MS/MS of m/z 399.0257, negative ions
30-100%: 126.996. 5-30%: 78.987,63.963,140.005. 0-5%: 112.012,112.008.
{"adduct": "[M-H]-", "neutral_mass": "400.0318", "candidate_formulas": "C16H17ClN2O4S2 (+2.9 ppm), C14H14ClFN6OS2 (-3.3 ppm), C15H19Cl2FO5S (+3.9 ppm), C13H19Cl2FN4OS2 (-7.9 ppm), C14H8F4N6O2S (-9.0 ppm); 260 CHNOPSFCl formulas within 10 ppm", "formula": "C16H17ClN2O4S2", "fragments": "140.005 C5H4N2OS-; 126.996 C6H4ClO-; 78.987 CH3O2S-; 63.963 O2S-", "smiles": "CC1(NC(=O)c2csc(COc3ccc(Cl)cc3)n2)CCS(=O)(=O)C1", "name": "2-[(4-chlorophenoxy)methyl]-N-(3-methyl-1,1-dioxo-1lambda6-thiolan-3-yl)-1,3-thiazole-4-carboxamide", "instrument": "Bruker timsTOF Pro 2", "collision_energy": "60 eV", "ccs": "197.4"}
